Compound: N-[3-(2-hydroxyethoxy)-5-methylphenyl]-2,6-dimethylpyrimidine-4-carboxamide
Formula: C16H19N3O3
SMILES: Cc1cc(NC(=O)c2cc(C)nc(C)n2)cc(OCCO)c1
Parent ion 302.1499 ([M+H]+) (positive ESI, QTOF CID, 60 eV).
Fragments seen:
# ABUNDANT (above 30% of base peak)
107.0608, 108.0684
# LESS ABUNDANT (5-30%)
80.0499, 127.0548, 128.0587, 144.0807, 157.0542, 159.0920, 161.1071, 172.0762, 200.1187
Collision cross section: 188.1
